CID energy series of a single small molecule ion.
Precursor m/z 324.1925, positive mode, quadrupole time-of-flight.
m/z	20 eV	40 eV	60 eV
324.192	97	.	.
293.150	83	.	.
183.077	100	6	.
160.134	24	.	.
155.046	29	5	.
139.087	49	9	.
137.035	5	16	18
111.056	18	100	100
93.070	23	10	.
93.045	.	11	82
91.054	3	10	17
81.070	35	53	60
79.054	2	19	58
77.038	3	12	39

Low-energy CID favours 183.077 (C8H11N2O3+), whereas high-energy CID favours 111.056 (C5H7N2O+).
Precursor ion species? [M+H]+. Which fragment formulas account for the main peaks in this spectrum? 293.150 C15H21N2O4+; 183.077 C8H11N2O3+; 160.134 C8H18NO2+; 139.087 C7H11N2O+; 137.035 C6H5N2O2+; 111.056 C5H7N2O+; 93.070 C7H9+; 93.045 C5H5N2+. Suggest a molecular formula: C16H25N3O4. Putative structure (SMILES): CCOc1ncccc1NC(=O)N(C)C1(CCO)CCOCC1.
